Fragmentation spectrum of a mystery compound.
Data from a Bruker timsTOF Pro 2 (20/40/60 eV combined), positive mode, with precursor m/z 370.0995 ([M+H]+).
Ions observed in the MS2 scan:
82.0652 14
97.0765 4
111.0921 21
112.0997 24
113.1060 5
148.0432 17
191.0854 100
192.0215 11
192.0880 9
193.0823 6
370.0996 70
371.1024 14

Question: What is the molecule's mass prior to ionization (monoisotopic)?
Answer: 369.0914
Question: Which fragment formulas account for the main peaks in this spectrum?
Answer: 192.0215 C10H7ClNO+, 148.0432 C5H10NO2S+, 112.0997 C6H12N2+, 111.0921 C6H11N2+, 97.0765 C5H9N2+, 82.0652 C5H8N+
Question: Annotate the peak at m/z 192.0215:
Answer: C10H7ClNO+
Question: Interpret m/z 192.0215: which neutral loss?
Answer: C6H14N2O2S
Question: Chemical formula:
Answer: C16H20ClN3O3S
Question: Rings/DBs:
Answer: 8
Question: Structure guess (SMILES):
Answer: c1(-c2ccc(Cl)cc2)cc(CN2CCCN(S(C)(=O)=O)CC2)on1
